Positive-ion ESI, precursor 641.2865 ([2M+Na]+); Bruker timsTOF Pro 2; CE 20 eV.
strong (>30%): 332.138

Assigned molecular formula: C18H19N3O2
Q: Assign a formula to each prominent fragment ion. 332.138 C18H19N3NaO2+
